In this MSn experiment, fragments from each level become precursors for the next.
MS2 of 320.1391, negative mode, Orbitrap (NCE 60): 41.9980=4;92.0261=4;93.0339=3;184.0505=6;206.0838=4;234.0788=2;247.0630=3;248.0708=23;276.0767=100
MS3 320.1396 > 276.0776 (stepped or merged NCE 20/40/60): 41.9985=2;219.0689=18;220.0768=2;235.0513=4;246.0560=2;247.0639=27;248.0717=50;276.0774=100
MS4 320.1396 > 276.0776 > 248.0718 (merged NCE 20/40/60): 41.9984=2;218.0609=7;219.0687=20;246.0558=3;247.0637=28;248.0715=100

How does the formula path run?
C19H18N3O2- -(C3H8)-> C16H10N3O2- -(N2)-> C16H10NO2-
Q: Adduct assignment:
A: [M-H]-
Q: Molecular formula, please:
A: C19H19N3O2
Q: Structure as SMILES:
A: CC(C)Oc1ccc(C(=O)Nc2cccc(-c3ccn[nH]3)c2)cc1
